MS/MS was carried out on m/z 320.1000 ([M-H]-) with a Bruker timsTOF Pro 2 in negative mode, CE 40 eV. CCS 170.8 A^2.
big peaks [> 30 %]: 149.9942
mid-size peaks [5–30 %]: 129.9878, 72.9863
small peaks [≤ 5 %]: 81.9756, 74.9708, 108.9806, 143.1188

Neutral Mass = 321.1071
Formula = C11H17F2N5O2S
Rdbe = 5
Smiles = CC(NC(=O)Nc1nnc(C(F)F)s1)C(=O)NC(C)(C)C
